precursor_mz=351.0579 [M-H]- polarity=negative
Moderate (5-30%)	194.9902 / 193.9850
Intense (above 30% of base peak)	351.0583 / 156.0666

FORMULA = C16H17ClN2O3S
SMILES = CC1OCCC1(O)CNC(=O)c1cnc(-c2ccccc2Cl)s1
INSTRUMENT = Bruker timsTOF Pro 2
COLLISION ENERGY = 20/40/60 eV combined
CCS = 195.3
